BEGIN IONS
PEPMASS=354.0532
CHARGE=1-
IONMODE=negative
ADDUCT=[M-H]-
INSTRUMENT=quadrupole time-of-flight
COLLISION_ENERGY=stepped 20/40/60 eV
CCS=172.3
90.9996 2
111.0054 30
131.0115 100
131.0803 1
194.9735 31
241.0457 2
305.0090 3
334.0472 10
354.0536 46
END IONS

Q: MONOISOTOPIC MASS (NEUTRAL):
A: 355.0602
Q: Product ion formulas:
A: 334.0472 C15H10F2N3O2S-, 305.0090 C13H5F2N3O2S-, 194.9735 C6H2F3O2S-, 131.0115 C6H2F3-, 111.0054 C6HF2-
Q: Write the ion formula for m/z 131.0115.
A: C6H2F3-
Q: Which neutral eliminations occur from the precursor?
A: FH (hydrogen fluoride) to 334.0472
Q: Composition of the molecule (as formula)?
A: C15H12F3N3O2S
Q: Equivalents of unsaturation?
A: 10
Q: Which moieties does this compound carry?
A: aniline nitrogen, nitrile, sulfonamide, benzene ring, aryl fluoride
Q: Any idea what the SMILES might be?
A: CCNc1ccc(C#N)cc1NS(=O)(=O)c1ccc(F)c(F)c1F
